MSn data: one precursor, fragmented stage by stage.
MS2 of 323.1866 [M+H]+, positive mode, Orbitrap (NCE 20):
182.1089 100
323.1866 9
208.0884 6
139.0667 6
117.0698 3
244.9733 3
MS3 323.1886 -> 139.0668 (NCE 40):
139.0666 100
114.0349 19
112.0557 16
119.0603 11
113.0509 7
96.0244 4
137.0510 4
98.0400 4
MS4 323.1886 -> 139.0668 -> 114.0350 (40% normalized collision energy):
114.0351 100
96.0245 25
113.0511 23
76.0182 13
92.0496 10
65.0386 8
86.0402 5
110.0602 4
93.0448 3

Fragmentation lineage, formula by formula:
C16H24FN4O2+ -(C9H16N2O2)-> C7H8FN2+
Q: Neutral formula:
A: C16H23FN4O2
Q: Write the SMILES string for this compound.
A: CC1(CNC(=O)N2CCN(c3ncccc3F)CC2)CCOC1
